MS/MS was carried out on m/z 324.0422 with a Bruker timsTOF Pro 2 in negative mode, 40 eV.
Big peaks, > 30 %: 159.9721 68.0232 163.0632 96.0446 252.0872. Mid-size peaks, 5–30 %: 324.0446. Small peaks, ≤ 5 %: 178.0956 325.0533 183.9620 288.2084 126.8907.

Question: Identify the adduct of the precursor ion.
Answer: [M-H]-
Question: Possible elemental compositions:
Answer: C13H13Cl2N5O (-0.7 ppm), C7H14ClF2N3O7 (+2.0 ppm), C9H5F6N7 (-4.9 ppm), C10H13ClFN3O6 (+5.5 ppm), C11H18Cl2N3O2P (-5.8 ppm); 85 CHNOPSFCl formulas within 10 ppm
Question: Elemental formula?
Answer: C13H13Cl2N5O
Question: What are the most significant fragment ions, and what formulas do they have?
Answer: 163.0632 C7H7N4O-; 159.9721 C6H4Cl2N-; 68.0232 C2H2N3-
Question: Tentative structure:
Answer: O=C(NC1CCN(c2ccc(Cl)cc2Cl)C1)c1c[nH]nn1
